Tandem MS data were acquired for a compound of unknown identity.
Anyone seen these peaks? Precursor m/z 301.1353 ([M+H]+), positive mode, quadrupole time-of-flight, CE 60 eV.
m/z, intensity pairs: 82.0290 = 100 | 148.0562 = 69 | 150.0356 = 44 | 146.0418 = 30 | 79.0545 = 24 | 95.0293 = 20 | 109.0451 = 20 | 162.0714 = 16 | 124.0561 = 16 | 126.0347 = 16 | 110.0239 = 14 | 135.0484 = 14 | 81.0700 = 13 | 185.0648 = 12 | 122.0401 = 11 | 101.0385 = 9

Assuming [M+H]+, subtracting the adduct gives 301.1353 - 1.0073 = 300.1280 Da for the neutral.
Candidates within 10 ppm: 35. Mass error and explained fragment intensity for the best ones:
C10H17FN8S -0.2 ppm, 90%
C14H18F2N2O3 -1.8 ppm, 96%
C17H17FN2O2 +2.1 ppm, 100%
C10H14F2N8O +7.2 ppm, 96%
C14H21FN2O2S -9.2 ppm, 89%
Formula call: C17H17FN2O2 | +2.1 ppm | RDBE 10
Breaking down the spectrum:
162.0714 C10H9FN+, loss of C7H9NO2
150.0356 C8H5FNO+, loss of C9H13NO
148.0562 C9H7FN+, loss of C8H11NO2
146.0418 C9H5FN+, loss of C8H13NO2
124.0561 C7H7FN+, loss of C10H11NO2
109.0451 C7H6F+, loss of C10H12N2O2; fluorobenzyl
95.0293 C6H4F+, loss of C11H14N2O2
82.0290 C4H4NO+, loss of C13H14FNO
79.0545 C6H7+, loss of C11H11FN2O2
Substructure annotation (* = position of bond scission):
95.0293 *c1cccc(F)c1*
82.0290 *c1cc(C)no1
79.0545 *CC1(*)CCCC1
The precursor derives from 4'-fluoro-1'-(3-methyl-1,2-oxazole-5-carbonyl)-1',2'-dihydrospiro[cyclopentane-1,3'-indole] (C17H17FN2O2), SMILES c1cc(F)c2c(c1)N(C(=O)c1cc(C)no1)CC21CCCC1.
